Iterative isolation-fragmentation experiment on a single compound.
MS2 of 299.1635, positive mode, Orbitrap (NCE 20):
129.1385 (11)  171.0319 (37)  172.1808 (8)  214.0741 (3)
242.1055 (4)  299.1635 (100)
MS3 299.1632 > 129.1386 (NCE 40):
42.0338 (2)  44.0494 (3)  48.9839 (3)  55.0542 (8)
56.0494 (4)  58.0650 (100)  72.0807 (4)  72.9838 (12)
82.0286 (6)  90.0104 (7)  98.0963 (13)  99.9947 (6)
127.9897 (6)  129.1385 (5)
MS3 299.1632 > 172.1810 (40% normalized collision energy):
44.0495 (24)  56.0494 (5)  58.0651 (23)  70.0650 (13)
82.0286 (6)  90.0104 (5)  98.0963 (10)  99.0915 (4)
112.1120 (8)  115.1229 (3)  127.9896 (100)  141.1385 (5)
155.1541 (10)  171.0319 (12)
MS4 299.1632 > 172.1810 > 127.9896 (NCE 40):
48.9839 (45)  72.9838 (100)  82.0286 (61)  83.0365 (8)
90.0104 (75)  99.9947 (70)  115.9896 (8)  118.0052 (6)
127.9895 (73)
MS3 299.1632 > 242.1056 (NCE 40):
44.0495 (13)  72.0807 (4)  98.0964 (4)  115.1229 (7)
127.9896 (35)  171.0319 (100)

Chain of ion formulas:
C14H24ClN4O+ -(C7H7ClN2O)-> C7H17N2+
C14H24ClN4O+ -(C5H2ClNO)-> C9H22N3+
C14H24ClN4O+ -(C3H7N)-> C11H17ClN3O+
1. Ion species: [M+H]+
2. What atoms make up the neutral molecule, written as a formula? C14H23ClN4O
3. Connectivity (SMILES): CN1CCN(CCNC(=O)c2cc(Cl)c[nH]2)CC1(C)C
